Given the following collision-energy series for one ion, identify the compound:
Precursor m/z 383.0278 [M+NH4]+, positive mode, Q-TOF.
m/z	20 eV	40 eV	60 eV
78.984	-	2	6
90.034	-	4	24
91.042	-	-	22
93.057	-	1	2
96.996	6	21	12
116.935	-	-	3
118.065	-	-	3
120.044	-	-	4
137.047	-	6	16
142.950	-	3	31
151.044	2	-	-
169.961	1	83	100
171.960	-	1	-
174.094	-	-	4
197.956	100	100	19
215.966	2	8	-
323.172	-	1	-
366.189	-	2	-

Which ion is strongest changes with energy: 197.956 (C7H5BrNO+) at the low end, 169.961 (C6H5BrN+) at the high end.
1. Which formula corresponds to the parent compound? C12H16BrNO5S
2. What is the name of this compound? 3-bromo-5-(2-methoxybutanesulfonamido)benzoic acid
3. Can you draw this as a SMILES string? CCC(CS(=O)(=O)Nc1cc(Br)cc(C(=O)O)c1)OC
